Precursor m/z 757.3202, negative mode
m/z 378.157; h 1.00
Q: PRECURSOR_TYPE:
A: [2M-H]-
Q: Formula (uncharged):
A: C20H21N5O3
Q: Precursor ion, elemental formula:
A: C40H41N10O6-
Q: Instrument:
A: Bruker timsTOF Pro 2
Q: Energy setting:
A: 20 eV
Q: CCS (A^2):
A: 278.4
